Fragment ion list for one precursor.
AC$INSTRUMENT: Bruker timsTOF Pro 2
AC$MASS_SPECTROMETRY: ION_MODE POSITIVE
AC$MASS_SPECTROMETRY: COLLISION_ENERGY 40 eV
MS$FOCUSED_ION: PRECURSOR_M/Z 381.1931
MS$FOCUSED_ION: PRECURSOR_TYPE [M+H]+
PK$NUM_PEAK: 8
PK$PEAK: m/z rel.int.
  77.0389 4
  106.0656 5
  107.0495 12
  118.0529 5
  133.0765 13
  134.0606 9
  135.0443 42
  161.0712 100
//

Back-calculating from [M+H]+, 381.1931 - 1.0073 yields a neutral mass of 380.1858 Da.
The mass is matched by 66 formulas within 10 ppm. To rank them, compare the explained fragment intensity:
C18H25FN4O4 -0.4 ppm, 100%
C19H29N2O4P -1.8 ppm, 100%
C20H29ClN2O3 -2.2 ppm, 100%
C21H24N4O3 +2.6 ppm, 100%
Equal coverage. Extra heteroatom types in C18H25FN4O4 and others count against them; C21H24N4O3 stands (+2.6 ppm, RDBE 12).
Assign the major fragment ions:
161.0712 C9H9N2O+, loss of C12H16N2O2
135.0443 C8H7O2+, loss of C13H18N4O; methylenedioxybenzyl or methoxybenzoyl
134.0606 C8H8NO+, loss of C13H17N3O2
133.0765 C8H9N2+, loss of C13H16N2O3
118.0529 C7H6N2+, loss of C14H19N2O3
107.0495 C7H7O+, loss of C14H18N4O2
106.0656 C7H8N+, loss of C14H17N3O3
77.0389 C6H5+, loss of C15H20N4O3; phenyl
Fragment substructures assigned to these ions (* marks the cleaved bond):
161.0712 *C(=O)c1ccc(NC2CC2)nc1
135.0443 *C(=O)c1cccc(OC)c1
133.0765 *c1ccc(NC2CC2)nc1
107.0495 *c1cccc(OC)c1
The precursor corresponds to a C21H24N4O3 species with structure COc1cccc(C(=O)N2CCN(C(=O)c3ccc(NC4CC4)nc3)CC2)c1.
